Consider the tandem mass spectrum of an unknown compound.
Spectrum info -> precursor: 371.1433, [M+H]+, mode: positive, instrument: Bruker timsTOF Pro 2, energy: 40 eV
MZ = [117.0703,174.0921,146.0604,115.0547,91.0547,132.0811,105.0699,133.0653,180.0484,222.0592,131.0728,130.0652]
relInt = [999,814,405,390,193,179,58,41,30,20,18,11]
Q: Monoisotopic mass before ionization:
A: 370.1351
Q: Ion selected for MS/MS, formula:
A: C20H23N2O3S+
Q: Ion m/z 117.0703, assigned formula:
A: C9H9+
Q: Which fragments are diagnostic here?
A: 91.0547 = benzyl/tropylium
Q: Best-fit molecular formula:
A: C20H22N2O3S
Q: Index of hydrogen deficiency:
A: 11
Q: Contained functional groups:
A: amide; sulfonamide; benzene ring
Q: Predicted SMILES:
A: CC(=O)N1CCCc2ccc(S(=O)(=O)NCC3Cc4ccccc43)cc21
